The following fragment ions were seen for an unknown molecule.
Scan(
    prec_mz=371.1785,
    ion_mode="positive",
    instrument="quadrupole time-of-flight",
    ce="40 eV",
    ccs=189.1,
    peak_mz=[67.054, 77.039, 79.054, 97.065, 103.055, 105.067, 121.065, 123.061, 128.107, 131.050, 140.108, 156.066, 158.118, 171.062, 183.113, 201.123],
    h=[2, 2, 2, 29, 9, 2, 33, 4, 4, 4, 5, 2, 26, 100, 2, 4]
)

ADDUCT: [M+H]+
FORMULA: C18H24F2N2O4
SMILES: N1(C(=O)NC(C)c2ccc(OC(F)F)cc2)CCOC2(CCOCC2)C1
